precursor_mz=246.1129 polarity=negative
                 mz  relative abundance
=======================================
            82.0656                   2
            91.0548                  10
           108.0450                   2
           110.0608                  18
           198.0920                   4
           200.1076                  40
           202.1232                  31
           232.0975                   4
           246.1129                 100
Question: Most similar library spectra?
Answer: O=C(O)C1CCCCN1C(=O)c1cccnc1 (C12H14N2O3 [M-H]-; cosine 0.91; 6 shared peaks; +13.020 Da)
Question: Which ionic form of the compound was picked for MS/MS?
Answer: [M-H]-
Question: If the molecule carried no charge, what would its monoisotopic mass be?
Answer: 247.1208
Question: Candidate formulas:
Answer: C9H18ClN5O (+0.8 ppm), C8H18N5O2P (+1.5 ppm), C12H19F2NS (-1.8 ppm), C14H17NO3 (-2.7 ppm), C7H14FN7O2 (+3.5 ppm); 6 CHNOPSFCl formulas within 5 ppm
Question: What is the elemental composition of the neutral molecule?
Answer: C14H17NO3
Question: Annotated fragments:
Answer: 202.1232 C13H16NO-; 200.1076 C13H14NO-; 110.0608 C6H8NO-
Question: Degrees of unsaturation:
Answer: 7
Question: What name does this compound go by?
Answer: 1-(4-METHYLBENZOYL)PIPERIDINE-2-CARBOXYLIC ACID
Question: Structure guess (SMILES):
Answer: Cc1ccc(C(=O)N2CCCCC2C(=O)O)cc1
Question: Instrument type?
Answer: Orbitrap ID-X
Question: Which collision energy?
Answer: stepped or merged NCE 20/30/60
